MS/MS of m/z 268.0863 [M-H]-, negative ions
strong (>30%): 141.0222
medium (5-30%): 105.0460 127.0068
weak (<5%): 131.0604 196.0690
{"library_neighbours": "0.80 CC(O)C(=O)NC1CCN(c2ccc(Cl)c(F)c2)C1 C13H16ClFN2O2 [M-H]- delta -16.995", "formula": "C12H16ClN3O2", "fragments": "141.0222 C6H6ClN2-, 127.0068 C5H4ClN2-, 105.0460 C6H5N2-", "smiles": "O=C(O)CCN1CCN(c2ccc(Cl)cn2)CC1", "name": "3-[4-(5-chloropyridin-2-yl)piperazin-1-yl]propanoic acid", "instrument": "Bruker timsTOF Pro 2", "collision_energy": "40 eV", "ccs": "172.1"}
